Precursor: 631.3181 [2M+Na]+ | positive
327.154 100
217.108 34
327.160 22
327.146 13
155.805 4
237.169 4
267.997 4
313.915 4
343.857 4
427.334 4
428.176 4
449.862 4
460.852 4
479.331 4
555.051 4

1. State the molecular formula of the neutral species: C14H20N6O2
2. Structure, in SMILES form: Cc1c(C(=O)NC(c2nc(C3CC3)no2)C(C)C)nnn1C
3. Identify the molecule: N-[1-(3-cyclopropyl-1,2,4-oxadiazol-5-yl)-2-methylpropyl]-1,5-dimethyl-1H-1,2,3-triazole-4-carboxamide
4. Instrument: Bruker timsTOF Pro 2
5. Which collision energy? 60 eV
6. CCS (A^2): 245.6
